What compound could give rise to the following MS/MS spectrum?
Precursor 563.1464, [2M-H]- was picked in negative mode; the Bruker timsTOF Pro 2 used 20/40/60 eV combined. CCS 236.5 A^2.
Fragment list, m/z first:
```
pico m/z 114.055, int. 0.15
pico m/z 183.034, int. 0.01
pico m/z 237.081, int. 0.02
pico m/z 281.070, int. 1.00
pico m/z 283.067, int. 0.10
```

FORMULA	C13H15ClN2O3
SMILES	O=C(CNc1ccccc1Cl)NC1CC(C(=O)O)C1
